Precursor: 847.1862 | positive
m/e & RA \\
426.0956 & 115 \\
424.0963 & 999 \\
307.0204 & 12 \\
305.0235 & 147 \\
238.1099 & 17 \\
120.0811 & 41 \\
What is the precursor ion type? [2M+H]+
Neutral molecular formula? C21H17N3O5S
What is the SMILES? O=C(c1ccc(NS(=O)(=O)c2cccc([N+](=O)[O-])c2)cc1)N1CCc2ccccc21
What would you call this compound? N-[4-(2,3-dihydro-1H-indole-1-carbonyl)phenyl]-3-nitrobenzene-1-sulfonamide
Instrument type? Bruker timsTOF Pro 2
Which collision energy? stepped 20/40/60 eV
Collision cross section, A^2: 271.7
